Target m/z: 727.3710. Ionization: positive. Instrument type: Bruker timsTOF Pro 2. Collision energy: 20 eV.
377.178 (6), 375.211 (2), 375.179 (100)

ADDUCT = [2M+Na]+
FORMULA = C20H24N4O2
FRAGMENTS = 375.179 C20H24N4NaO2+
